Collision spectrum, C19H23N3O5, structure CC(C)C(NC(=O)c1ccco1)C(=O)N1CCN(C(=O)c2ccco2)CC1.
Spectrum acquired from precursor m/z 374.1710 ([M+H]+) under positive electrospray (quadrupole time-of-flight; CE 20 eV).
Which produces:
**abundant (30-100%)** 181.098 [C9H13N2O2+],166.087 [C9H12NO2+]
**less abundant (5-30%)** 194.082 [C10H12NO3+]
**low abundance (0-5%)** 138.055 [C7H8NO2+],95.013 [C5H3O2+]
